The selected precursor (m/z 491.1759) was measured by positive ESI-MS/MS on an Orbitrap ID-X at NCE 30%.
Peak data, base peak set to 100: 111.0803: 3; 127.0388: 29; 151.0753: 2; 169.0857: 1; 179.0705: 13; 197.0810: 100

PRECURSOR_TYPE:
[M+H]+
What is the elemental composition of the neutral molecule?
C21H30O13
Functional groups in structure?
lactone; alcohol; glycoside
Identified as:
6'-O-beta-D-Apiofuranosylsweroside
Which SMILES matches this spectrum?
C=CC1C(OC2OC(COC3OCC(O)(CO)C3O)C(O)C(O)C2O)OC=C2C(=O)OCCC21
Which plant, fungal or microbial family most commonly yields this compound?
Caprifoliaceae
